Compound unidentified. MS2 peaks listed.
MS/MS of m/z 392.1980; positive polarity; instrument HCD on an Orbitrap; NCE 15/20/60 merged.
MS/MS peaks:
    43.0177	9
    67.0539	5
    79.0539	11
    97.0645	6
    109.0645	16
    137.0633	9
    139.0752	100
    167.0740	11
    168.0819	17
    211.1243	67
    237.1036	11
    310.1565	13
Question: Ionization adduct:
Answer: [M+H]+
Question: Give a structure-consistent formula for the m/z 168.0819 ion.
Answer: C9H11FNO+
Question: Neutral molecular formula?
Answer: C20H26FN3O4
Question: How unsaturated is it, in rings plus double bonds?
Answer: 9
Question: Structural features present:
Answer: methoxy; aniline nitrogen; urea; benzene ring; piperazine; furan; aryl fluoride
Question: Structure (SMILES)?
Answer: COCC(NC(=O)N1CCN(c2ccc(F)c(OC)c2)CC1)c1ccc(C)o1
